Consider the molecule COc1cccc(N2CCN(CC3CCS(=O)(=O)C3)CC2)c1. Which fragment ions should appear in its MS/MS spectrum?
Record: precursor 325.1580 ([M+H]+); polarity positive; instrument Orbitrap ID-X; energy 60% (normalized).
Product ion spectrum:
  41.038:44 = C3H5+
  67.054:81 = C5H7+
  69.069:225 = C5H9+
  70.065:53 = C4H8N+
  96.080:52 = C6H10N+
  118.065:53 = C8H8N+
  119.073:154 = C8H9N+
  133.031:664 = C5H9O2S+
  135.068:144 = C8H9NO+
  136.075:68 = C8H10NO+
  148.075:73 = C9H10NO+
  150.091:1000 = C9H12NO+
  162.091:45 = C10H12NO+
  176.074:179 = C7H14NO2S+
  190.110:263 = C11H14N2O+
  325.158:57 = C16H25N2O3S+
